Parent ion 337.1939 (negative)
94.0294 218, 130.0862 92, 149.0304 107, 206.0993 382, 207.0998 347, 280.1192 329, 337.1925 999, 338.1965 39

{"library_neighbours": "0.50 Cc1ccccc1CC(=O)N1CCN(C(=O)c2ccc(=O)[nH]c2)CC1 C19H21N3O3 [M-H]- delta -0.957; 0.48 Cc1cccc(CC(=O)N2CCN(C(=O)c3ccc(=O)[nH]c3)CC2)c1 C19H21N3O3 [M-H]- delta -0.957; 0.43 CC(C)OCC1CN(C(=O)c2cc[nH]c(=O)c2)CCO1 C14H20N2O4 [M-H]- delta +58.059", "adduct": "[M-H]-", "candidate_formulas": "C18H27FN2O3 (+1.8 ppm), C18H27F5 (-6.3 ppm), C11H30N8S2 (-6.8 ppm), C16H26F4N2O (+9.0 ppm); 29 CHNOPSFCl formulas within 10 ppm", "formula": "C18H27FN2O3", "precursor_ion": "C18H26FN2O3-", "fragments": "206.0993 C12H13FNO-, 130.0862 C6H12NO2-, 94.0294 C5H4NO-", "groups": "methoxy, urea, benzene ring, morpholine, aryl fluoride", "name": "N-[1-(3-fluorophenyl)-2,2-dimethylpropyl]-2-(methoxymethyl)morpholine-4-carboxamide", "smiles": "COCC1CN(C(=O)NC(c2cccc(F)c2)C(C)(C)C)CCO1", "instrument": "Bruker timsTOF Pro 2", "collision_energy": "20/40/60 eV combined", "ccs": "184.0"}
